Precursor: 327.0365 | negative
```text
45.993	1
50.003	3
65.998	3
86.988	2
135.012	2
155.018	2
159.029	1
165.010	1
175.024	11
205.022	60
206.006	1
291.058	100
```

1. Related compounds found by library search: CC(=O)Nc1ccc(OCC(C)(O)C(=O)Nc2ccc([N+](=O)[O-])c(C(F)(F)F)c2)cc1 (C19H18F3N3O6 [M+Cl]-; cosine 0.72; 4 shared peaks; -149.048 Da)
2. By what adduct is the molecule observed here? [M+Cl]-
3. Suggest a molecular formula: C11H11F3N2O4
4. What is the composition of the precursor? C11H11ClF3N2O4-
5. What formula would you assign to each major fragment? 291.058 C11H10F3N2O4-
6. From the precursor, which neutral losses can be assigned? ClH (hydrogen chloride) to 291.058
7. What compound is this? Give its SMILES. C(F)(F)(F)c1cc(NC(=O)C(C)(C)O)ccc1[N+](=O)[O-]
8. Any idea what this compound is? Hydroxyflutamide
9. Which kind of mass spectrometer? Orbitrap ID-X
10. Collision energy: stepped or merged NCE 15/20/60
